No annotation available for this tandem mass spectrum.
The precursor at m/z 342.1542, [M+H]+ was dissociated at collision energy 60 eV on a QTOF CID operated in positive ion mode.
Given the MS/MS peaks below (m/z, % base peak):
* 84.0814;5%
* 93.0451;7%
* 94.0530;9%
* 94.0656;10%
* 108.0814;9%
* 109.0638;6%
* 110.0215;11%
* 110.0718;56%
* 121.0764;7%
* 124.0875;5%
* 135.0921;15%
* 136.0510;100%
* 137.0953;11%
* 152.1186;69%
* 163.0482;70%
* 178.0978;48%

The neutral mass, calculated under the [M+H]+ assumption, is 342.1542 - 1.0073 = 341.1469 Da.
Formula: C15H18F3N5O, +1.7 ppm, RDBE 8 (one of 43 candidates at 10 ppm).
Assigned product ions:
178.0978 C9H12N3O+, loss of C6H7F3N2
163.0482 C6H6F3N2+, loss of C9H13N3O
152.1186 C8H14N3+, loss of C7H5F3N2O
136.0510 C6H6N3O+, loss of C9H13F3N2
135.0921 C8H11N2+, loss of C7H8F3N3O
124.0875 C6H10N3+, loss of C9H9F3N2O
121.0764 C7H9N2+, loss of C8H10F3N3O
110.0718 C5H8N3+, loss of C10H11F3N2O
93.0451 C5H5N2+, loss of C10H14F3N3O
Fragment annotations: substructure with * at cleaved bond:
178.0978 *C(=O)Nc1c2c(nn1C)CCCC2
163.0482 *Cc1ccn(CC(F)(F)F)n1
152.1186 *Nc1c2c(nn1C)CCCC2
136.0510 *Cn1ccc(CC(=O)N*)n1
These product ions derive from Cn1nc2c(c1NC(=O)Cc1ccn(CC(F)(F)F)n1)CCCC2, molecular formula C15H18F3N5O.
